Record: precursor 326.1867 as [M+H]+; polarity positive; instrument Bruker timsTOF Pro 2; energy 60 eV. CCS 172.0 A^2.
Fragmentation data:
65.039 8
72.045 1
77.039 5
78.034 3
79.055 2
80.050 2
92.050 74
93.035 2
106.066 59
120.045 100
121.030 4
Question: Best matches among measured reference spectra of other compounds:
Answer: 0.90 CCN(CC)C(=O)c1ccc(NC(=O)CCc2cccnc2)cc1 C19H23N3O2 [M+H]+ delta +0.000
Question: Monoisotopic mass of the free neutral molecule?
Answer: 325.1790
Question: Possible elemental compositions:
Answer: C19H23N3O2 (+1.2 ppm), C13H25F2N3O4 (-5.8 ppm), C12H28FN5S2 (+7.4 ppm); 28 CHNOPSFCl formulas within 10 ppm
Question: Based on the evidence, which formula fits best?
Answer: C19H23N3O2
Question: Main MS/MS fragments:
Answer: 120.045 C7H6NO+, 106.066 C7H8N+, 92.050 C6H6N+
Question: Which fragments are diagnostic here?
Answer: 77.039 = phenyl
Question: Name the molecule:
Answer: N,N-diethyl-4-[3-(pyridin-4-yl)propanamido]benzamide
Question: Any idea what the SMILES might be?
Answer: c1cc(CCC(=O)Nc2ccc(C(=O)N(CC)CC)cc2)ccn1
